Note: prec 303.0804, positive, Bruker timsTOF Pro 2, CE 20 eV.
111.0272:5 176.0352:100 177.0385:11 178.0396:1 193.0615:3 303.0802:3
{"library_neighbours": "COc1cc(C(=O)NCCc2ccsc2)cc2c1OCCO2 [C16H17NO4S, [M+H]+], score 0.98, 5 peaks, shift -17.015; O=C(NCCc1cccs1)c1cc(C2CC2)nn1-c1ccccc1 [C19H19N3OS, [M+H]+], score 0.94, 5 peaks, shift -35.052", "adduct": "[M+H]+", "formula": "C15H14N2O3S", "name": "3-oxo-N-[2-(thiophen-3-yl)ethyl]-3,4-dihydro-2H-1,4-benzoxazine-7-carboxamide", "smiles": "O=C1COc2cc(C(=O)NCCc3ccsc3)ccc2N1"}
